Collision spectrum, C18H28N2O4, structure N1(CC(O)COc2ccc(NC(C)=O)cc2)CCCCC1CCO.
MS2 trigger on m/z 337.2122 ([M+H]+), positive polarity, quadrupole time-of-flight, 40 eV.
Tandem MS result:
1) 84.0811/16
2) 95.0862/22
3) 97.0894/9
4) 98.0971/100
5) 110.0964/14
6) 122.0610/22
7) 124.1128/38
8) 128.1076/70
9) 142.1230/63
10) 148.0768/31
11) 164.0710/12
12) 168.1384/30
13) 170.1546/25
14) 178.0871/9
15) 186.1495/22
16) 190.0865/28
17) 275.1745/10
18) 291.1708/17
19) 319.2015/11
20) 337.2122/64
Collision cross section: 175.1
